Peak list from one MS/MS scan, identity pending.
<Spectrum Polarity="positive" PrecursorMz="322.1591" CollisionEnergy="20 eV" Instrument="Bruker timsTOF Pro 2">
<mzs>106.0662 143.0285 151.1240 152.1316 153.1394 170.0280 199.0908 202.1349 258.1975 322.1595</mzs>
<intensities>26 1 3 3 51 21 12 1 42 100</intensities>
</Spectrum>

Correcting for [M+H]+, the parent compound comes out at 322.1591 - 1.0073 = 321.1518 Da.
Candidate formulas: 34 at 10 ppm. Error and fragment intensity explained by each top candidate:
C9H23N9S2 +0.1 ppm, 49%
C13H24FN3O3S -1.3 ppm, 57%
C14H17F2N7 +1.5 ppm, 50%
C16H23N3O2S +2.3 ppm, 84%
C9H20FN9OS +7.1 ppm, 45%
best_formula=C16H23N3O2S ppm_error=+2.3 rdbe=7
Identify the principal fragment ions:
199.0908 C9H15N2OS+, loss of C7H9NO
170.0280 C7H8NO2S+, loss of C9H16N2
153.1394 C9H17N2+, loss of C7H7NO2S
152.1316 C9H16N2+, loss of C7H8NO2S
151.1240 C9H15N2+, loss of C7H9NO2S
106.0662 C7H8N+, loss of C9H16N2O2S
Substructures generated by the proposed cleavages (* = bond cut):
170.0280 *S(=O)(=O)Cc1ncccc1C
153.1394 *c1nc(C)c(C)n1CCCC
152.1316 *c1nc(C)c(C)n1CCCC
151.1240 *c1nc(C)c(C)n1CCCC
Spectrum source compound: c1(S(=O)(=O)Cc2ncccc2C)nc(C)c(C)n1CCCC, C16H23N3O2S.
